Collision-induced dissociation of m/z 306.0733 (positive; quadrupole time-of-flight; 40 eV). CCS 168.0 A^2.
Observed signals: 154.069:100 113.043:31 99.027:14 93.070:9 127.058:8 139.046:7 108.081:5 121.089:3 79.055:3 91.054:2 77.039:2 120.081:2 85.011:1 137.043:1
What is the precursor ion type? [M+H]+. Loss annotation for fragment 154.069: C6H4N2OS. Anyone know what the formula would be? C14H15N3OS2. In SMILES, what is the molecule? CC(C)(C)c1csc(Cn2cnc3sccc3c2=O)n1.
